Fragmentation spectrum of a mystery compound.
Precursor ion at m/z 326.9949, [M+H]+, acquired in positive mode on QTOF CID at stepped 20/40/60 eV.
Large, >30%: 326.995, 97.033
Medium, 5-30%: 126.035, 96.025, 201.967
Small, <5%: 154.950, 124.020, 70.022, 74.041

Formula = C13H9BrF2N2O
Smiles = CN(C(=O)c1cncc(F)c1)c1ccc(Br)cc1F
